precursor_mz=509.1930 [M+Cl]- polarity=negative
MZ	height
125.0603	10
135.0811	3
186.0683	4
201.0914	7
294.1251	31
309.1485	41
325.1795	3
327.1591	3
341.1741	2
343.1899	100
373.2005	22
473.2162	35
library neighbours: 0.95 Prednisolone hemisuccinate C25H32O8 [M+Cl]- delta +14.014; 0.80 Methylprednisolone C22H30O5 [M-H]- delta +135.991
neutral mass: 474.2254
formula: C26H34O8
fragments: 473.2162 C26H33O8-, 294.1251 C19H18O3-, 201.0914 C13H13O2-, 186.0683 C12H10O2-, 125.0603 C7H9O2-
class: Steroids and steroid derivatives / Pregnane steroids
smiles: CC1CC2C(C(O)CC3(C)C2CCC3(O)C(=O)COC(=O)CCC(=O)O)C2(C)C=CC(=O)C=C12
name: Methylprednisolone hemisuccinate
instrument: Orbitrap ID-X
collision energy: NCE 15/20/60 merged
